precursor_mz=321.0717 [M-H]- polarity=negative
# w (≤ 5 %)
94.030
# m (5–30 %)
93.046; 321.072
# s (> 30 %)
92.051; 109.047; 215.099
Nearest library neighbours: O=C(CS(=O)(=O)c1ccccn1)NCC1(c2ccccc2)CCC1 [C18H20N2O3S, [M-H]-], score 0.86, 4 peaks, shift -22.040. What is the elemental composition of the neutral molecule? C15H15FN2O3S. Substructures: amide, sulfone, benzene ring, pyridine, aryl fluoride. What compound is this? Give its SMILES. O=C(CS(=O)(=O)c1ccccn1)NCCc1ccc(F)cc1. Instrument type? Bruker timsTOF Pro 2. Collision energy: 20/40/60 eV combined. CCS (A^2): 173.6.
